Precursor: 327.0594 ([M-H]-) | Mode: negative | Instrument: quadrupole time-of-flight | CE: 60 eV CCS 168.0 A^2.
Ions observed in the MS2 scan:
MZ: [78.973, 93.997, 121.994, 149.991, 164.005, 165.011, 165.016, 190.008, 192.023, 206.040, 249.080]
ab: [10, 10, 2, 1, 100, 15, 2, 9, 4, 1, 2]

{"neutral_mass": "328.0664", "precursor_ion": "C12H15N4O3S2-", "fragments": "164.005 C7H4N2OS-; 93.997 CH4NO2S-; 78.973 HNO2S-", "formula": "C12H16N4O3S2", "rdbe": "7", "groups": "tertiary amine, sulfonamide, piperazine, thiophene, pyrimidine", "smiles": "CS(=O)(=O)N1CCN(Cc2nc3ccsc3c(=O)[nH]2)CC1"}
